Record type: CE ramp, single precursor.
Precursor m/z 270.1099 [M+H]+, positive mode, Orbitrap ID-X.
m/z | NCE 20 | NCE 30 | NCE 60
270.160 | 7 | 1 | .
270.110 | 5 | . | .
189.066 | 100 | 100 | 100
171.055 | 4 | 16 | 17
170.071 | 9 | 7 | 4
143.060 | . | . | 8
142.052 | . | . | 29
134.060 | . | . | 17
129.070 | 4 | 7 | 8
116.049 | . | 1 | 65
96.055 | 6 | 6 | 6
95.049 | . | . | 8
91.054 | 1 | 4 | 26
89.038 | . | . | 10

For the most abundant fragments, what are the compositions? 171.055 C10H7N2O+, 142.052 C9H6N2+. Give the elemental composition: C12H11N7O. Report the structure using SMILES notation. O=C(NCc1nn[nH]n1)c1ccn(-c2ccccc2)n1.
